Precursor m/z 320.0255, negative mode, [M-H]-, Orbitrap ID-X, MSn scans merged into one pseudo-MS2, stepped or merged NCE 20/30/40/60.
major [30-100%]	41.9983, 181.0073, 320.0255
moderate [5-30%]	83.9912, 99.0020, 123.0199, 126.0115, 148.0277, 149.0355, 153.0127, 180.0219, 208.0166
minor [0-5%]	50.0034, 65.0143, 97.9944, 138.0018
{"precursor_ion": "C14H11ClN3O2S-", "formula": "C14H12ClN3O2S", "rdbe": "10", "groups": "amide, lactam, benzene ring, thiazole, aryl chloride", "smiles": "O=C(Nc1nccs1)C1CC(=O)N(c2cccc(Cl)c2)C1"}
